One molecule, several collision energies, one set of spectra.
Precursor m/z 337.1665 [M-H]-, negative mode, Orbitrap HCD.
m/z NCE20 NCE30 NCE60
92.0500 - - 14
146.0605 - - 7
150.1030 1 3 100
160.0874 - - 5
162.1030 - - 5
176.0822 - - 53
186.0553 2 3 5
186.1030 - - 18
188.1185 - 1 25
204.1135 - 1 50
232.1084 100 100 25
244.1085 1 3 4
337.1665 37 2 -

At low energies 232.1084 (C12H14N3O2-) dominates the spectrum; 150.1030 (C8H12N3-) does so at high energies.
{"formula": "C19H22N4O2", "smiles": "C1(=O)CC(C(=O)Nc2cc(C3CCCC3)[nH]n2)CN1c1ccccc1", "name": "N-(5-cyclopentyl-1H-pyrazol-3-yl)-5-oxo-1-phenylpyrrolidine-3-carboxamide"}
